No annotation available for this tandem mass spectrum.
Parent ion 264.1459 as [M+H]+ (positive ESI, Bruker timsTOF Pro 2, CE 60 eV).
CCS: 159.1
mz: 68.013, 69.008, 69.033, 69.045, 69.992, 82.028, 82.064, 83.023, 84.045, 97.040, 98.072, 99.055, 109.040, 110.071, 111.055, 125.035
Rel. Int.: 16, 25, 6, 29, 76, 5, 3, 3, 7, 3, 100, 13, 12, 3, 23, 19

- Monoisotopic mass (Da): 263.1382
- Which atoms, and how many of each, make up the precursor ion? C12H18N5O2+
- Assign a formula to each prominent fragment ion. 125.035 C5H5N2O2+; 111.055 C5H7N2O+; 109.040 C5H5N2O+; 99.055 C4H7N2O+; 98.072 C4H8N3+; 84.045 C4H6NO+; 69.045 C3H5N2+; 68.013 C3H2NO+
- Write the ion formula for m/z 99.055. C4H7N2O+
- m/z 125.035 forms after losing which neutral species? C7H13N3
- Neutral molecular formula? C12H17N5O2
- How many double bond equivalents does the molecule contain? 7
- Detected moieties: amide
- Predicted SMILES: Cc1nc(C)n(CC(C)C(=O)Nc2cc(C)on2)n1
